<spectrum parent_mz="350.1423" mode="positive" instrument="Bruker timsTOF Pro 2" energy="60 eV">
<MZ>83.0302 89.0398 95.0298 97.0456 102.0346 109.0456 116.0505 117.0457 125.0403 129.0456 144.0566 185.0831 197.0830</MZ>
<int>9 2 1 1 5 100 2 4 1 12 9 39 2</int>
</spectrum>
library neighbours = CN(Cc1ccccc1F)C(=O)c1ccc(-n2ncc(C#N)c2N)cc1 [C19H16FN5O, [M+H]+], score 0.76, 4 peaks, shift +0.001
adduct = [M+H]+
candidate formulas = C19H16FN5O (+3.3 ppm), C16H20FN5OS (-6.4 ppm), C11H24FNO10 (-9.7 ppm); 62 CHNOPSFCl formulas within 10 ppm
formula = C19H16FN5O
smiles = Cc1nnc(-c2cccc(C#N)c2)n1CC(=O)NCc1ccccc1F
